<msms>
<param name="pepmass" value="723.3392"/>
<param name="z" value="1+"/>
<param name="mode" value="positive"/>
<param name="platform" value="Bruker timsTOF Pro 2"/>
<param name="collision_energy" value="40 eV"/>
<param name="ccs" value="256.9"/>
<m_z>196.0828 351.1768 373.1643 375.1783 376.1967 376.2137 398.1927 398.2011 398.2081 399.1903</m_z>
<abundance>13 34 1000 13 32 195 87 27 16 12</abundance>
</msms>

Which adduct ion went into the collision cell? [2M+Na]+
What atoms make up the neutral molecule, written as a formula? C20H22N4O2
